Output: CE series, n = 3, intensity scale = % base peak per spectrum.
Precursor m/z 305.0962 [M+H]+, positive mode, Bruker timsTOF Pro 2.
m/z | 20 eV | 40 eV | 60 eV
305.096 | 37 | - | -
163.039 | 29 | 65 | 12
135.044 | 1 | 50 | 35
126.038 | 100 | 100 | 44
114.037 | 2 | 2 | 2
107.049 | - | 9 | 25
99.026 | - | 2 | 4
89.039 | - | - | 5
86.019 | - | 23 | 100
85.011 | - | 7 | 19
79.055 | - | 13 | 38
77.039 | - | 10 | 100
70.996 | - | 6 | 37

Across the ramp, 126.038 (C6H8NS+) is the base peak at the low end and 77.039 (C6H5+) at the high end.
{"fragments": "163.039 C9H7O3+; 135.044 C8H7O2+; 126.038 C6H8NS+; 107.049 C7H7O+; 79.055 C6H7+; 77.039 C6H5+", "formula": "C15H16N2O3S", "name": "3-{[(4,5-dimethyl-1,3-thiazol-2-yl)methyl]carbamoyl}-5-methylbenzoic acid", "smiles": "c1(C)cc(C(=O)O)cc(C(=O)NCc2nc(C)c(C)s2)c1"}
